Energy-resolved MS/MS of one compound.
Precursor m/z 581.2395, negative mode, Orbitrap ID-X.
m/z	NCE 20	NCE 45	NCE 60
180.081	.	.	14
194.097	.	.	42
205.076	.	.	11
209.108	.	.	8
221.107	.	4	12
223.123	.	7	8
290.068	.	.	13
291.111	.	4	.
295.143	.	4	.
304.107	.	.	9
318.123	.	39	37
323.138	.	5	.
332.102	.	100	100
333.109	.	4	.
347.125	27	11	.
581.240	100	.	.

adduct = [M-H]-
fragments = 347.125 C17H19N2O6-; 194.097 C14H12N-; 180.081 C13H10N-
formula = C33H34N4O6
class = Pyrroloindoles
smiles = COC1C2(O)C(=O)N3C=CC(C)(C)c4[nH]c5ccccc5c4C=C3C(=O)N2C23C(CO)C(C)(C)N2c2ccccc2C13O
name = Okaramine D
reported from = Penicillium simplicissimum
